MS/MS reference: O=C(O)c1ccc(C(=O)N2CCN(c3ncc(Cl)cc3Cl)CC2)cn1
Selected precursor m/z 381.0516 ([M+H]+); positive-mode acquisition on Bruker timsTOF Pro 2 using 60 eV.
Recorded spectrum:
78.035; 39 "C5H4N+" | 145.957; 43 "C5H2Cl2N+" | 174.983; 21 "C6H5Cl2N2+" | 186.983; 91 "C7H5Cl2N2+" | 188.999; 100 "C7H7Cl2N2+" | 215.014; 27 "C9H9Cl2N2+" | 216.010; 87 "C8H8Cl2N3+" | 258.021; 16 "C10H10Cl2N3O+"
Collision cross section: 193.4
